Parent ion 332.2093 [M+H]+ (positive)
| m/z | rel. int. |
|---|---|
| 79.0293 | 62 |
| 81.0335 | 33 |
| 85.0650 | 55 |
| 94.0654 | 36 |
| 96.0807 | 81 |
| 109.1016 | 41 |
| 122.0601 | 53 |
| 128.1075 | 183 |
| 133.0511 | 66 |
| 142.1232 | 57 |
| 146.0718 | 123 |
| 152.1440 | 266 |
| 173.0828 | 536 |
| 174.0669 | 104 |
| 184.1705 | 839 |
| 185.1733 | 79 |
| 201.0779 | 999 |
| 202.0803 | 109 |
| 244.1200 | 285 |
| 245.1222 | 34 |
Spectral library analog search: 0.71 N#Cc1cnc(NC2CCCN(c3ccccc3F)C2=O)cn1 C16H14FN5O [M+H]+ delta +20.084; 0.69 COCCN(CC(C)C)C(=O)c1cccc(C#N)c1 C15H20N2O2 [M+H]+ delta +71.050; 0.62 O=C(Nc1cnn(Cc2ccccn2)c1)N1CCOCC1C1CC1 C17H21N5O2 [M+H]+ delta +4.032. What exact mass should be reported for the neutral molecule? 331.2008. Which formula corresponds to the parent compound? C17H25N5O2. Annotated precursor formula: C17H26N5O2+. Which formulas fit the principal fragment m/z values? 244.1200 C12H14N5O+; 201.0779 C10H9N4O+; 184.1705 C11H22NO+; 173.0828 C9H9N4+; 152.1440 C10H18N+. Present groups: methoxy; tertiary amine; piperidine. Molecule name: 2-{5-[4-methoxy-1-(3-methylbutyl)piperidin-4-yl]-1,2,4-oxadiazol-3-yl}pyrazine. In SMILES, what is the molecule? COC1(c2nc(-c3cnccn3)no2)CCN(CCC(C)C)CC1. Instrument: Bruker timsTOF Pro 2. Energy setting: 40 eV. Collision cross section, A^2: 180.6.
